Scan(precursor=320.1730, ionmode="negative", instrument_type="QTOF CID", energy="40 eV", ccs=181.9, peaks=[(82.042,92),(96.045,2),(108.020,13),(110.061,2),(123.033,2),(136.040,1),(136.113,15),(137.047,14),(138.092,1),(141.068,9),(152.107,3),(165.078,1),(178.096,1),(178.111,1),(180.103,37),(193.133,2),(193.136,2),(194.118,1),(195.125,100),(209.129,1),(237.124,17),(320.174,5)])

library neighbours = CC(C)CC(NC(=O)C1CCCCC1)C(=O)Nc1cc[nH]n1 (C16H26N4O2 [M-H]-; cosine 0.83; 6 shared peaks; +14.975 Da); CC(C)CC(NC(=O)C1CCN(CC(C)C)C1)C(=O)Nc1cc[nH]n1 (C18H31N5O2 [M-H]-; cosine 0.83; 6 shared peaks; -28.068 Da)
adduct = [M-H]-
neutral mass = 321.1801
formula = C15H23N5O3
precursor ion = C15H22N5O3-
smiles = CC(C)CC(NC(=O)C1CCC(=O)N1C)C(=O)Nc1cc[nH]n1
name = 4-methyl-2-[(1-methyl-5-oxopyrrolidin-2-yl)formamido]-N-(1H-pyrazol-3-yl)pentanamide
